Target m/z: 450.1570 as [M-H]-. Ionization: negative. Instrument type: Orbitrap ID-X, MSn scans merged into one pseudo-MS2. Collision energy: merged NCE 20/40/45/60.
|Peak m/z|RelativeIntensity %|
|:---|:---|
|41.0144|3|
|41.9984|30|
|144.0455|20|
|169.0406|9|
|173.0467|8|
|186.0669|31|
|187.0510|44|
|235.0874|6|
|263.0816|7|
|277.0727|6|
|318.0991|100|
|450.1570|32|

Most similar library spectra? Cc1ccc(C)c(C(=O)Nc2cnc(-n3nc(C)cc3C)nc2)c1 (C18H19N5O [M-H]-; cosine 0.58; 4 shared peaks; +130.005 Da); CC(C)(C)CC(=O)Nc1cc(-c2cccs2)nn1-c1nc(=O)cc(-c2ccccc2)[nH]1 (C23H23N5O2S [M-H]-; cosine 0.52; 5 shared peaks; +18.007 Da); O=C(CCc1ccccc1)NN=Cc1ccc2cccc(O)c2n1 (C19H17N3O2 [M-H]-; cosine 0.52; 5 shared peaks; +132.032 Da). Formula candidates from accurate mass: C26H21N5O3 (-0.4 ppm), C18H25N7O5S (+1.1 ppm), C19H27ClN7O2P (-2.1 ppm), C21H30ClN5S2 (+2.6 ppm), C15H24ClF2N9O3 (-3.5 ppm); 105 CHNOPSFCl formulas within 5 ppm. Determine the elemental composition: C26H21N5O3. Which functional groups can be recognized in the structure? amide; benzene ring; furan; pyrazole; pyrimidine. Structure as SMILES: O=C(CCc1ccccc1)Nc1cc(-c2ccco2)nn1-c1nc(=O)cc(-c2ccccc2)[nH]1.
